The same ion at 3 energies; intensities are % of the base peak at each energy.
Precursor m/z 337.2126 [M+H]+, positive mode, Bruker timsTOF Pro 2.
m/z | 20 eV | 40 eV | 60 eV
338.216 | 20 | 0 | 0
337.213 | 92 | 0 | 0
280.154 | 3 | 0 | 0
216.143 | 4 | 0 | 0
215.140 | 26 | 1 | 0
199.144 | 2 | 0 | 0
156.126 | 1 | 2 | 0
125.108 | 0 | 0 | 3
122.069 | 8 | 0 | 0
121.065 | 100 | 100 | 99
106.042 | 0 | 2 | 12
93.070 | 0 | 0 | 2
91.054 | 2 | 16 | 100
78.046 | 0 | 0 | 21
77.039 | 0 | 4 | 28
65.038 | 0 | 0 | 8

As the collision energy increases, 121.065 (C8H9O+) gives way to 91.054 (C7H7+) as the dominant ion.
1. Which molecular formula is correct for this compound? C18H28N2O4
2. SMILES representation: COc1cccc(COCC(=O)N2CC(C)N(CCO)C(C)C2)c1
